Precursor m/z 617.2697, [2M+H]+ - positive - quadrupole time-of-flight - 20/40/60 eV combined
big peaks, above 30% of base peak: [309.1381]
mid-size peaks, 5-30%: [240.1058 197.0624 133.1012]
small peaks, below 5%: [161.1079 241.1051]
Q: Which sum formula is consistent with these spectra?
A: C14H20N4O2S
Q: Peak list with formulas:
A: 309.1381 C14H21N4O2S+; 197.0624 C10H13O2S+; 133.1012 C10H13+
Q: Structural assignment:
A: CC(C)(C)c1ccc(S(=O)(=O)NCCn2cnnc2)cc1
